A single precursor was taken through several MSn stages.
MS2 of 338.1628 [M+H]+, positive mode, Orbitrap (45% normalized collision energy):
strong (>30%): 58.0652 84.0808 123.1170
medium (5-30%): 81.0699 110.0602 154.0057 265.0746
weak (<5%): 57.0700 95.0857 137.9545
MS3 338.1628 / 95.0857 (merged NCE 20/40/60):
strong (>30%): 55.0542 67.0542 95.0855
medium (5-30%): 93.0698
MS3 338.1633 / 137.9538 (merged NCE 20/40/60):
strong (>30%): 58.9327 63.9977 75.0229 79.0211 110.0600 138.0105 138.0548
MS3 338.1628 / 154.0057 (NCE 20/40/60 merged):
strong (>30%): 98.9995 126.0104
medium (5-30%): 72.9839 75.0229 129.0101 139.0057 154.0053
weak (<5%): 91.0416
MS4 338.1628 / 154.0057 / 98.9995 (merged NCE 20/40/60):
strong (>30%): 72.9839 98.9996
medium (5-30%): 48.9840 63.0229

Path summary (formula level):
C17H25ClN3O2+, minus C10H14ClN3O2 gives C7H11+
C17H25ClN3O2+, minus C10H20N2O gives C7H5ClNO+, minus C2HNO gives C5H4Cl+
Predicted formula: C17H24ClN3O2. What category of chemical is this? Organic acids and derivatives > Carboxylic acids and derivatives > Amino acids, peptides, and analogues. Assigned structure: CC1(C)CC(NC(=O)C(=O)Nc2ccc(Cl)cc2)CC(C)(C)N1.
